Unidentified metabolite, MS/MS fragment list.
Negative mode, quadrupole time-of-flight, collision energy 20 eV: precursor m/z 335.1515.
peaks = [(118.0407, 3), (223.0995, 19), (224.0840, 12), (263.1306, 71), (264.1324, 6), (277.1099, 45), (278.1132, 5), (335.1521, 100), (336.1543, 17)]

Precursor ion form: [M-H]-
Molecular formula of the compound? C19H20N4O2
Best-matching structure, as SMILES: C=CCOC(C)C(=O)Nc1ccc(Cc2nnc3ccccn23)cc1
